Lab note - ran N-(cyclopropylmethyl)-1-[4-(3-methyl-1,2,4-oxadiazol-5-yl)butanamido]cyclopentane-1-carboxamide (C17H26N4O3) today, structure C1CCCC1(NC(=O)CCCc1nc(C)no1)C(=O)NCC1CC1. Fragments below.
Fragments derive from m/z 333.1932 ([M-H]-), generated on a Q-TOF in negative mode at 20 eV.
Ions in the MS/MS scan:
- Moderate: 181.131
- Intense: 97.040	181.134	223.144	223.149	235.144	333.193
Collision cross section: 187.6
